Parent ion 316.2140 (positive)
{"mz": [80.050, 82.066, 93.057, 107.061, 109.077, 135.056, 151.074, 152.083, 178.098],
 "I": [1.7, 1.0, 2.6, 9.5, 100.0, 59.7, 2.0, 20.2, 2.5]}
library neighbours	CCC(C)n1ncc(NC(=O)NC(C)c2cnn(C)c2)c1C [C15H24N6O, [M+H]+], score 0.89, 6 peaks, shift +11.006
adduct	[M+H]+
formula	C17H25N5O
precursor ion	C17H26N5O+
fragments	152.083 C7H10N3O+; 135.056 C7H7N2O+; 109.077 C6H9N2+; 107.061 C6H7N2+
groups	urea, pyridine, pyrazole
smiles	Cc1nn(C(C)(C)C)cc1C(C)NC(=O)NCc1ccncc1
name	3-[1-(1-tert-butyl-3-methyl-1H-pyrazol-4-yl)ethyl]-1-[(pyridin-4-yl)methyl]urea
instrument	Bruker timsTOF Pro 2
collision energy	40 eV
ccs	175.5
